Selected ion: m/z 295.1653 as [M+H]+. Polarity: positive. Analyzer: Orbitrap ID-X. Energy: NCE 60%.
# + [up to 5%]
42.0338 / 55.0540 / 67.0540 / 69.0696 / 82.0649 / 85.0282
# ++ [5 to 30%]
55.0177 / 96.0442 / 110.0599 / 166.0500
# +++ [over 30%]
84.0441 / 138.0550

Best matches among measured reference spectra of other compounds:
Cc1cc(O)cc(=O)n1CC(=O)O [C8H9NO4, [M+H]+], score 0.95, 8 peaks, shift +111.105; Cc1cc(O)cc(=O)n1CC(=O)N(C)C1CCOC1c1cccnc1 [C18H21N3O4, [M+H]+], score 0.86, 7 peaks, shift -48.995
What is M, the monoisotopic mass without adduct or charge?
294.1580
Molecular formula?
C15H22N2O4
Which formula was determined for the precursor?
C15H23N2O4+
Candidate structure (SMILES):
CCC1(NC(=O)Cn2c(C)cc(O)cc2=O)CCOCC1
What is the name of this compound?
N-(4-ethyloxan-4-yl)-2-(4-hydroxy-6-methyl-2-oxo-1,2-dihydropyridin-1-yl)acetamide
